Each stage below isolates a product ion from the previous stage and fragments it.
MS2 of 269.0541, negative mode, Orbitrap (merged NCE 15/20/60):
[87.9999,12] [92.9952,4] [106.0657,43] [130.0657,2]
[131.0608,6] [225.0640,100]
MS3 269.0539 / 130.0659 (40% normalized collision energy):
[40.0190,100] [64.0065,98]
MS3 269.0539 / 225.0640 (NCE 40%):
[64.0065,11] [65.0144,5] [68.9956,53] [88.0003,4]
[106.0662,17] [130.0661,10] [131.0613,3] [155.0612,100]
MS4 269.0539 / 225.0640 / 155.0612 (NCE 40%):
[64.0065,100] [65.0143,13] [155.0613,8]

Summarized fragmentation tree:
C12H8F3N2O2-, minus CO2 gives C11H8F3N2-, minus CHF3 gives C10H7N2-
Q: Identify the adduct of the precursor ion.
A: [M-H]-
Q: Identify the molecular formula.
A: C12H9F3N2O2
Q: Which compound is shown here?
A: 1-(3-methylphenyl)-5-(trifluoromethyl)-1H-pyrazole-4-carboxylic acid
Q: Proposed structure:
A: Cc1cccc(-n2ncc(C(=O)O)c2C(F)(F)F)c1
